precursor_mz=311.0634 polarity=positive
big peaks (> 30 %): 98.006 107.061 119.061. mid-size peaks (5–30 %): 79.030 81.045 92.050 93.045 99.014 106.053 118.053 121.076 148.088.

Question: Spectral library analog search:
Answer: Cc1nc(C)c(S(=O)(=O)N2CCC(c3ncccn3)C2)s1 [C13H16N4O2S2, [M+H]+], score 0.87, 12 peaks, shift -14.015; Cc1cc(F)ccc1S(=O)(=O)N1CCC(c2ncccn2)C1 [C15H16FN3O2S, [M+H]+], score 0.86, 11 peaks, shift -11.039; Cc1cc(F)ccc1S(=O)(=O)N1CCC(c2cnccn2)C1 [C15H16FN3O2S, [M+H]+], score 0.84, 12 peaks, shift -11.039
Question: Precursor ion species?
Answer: [M+H]+
Question: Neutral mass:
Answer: 310.0558
Question: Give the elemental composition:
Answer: C12H14N4O2S2
Question: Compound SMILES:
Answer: C1(c2cnccn2)CCN(S(=O)(=O)c2cnc(C)s2)C1
Question: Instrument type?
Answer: Bruker timsTOF Pro 2
Question: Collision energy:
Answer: 60 eV
Question: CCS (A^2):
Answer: 166.0
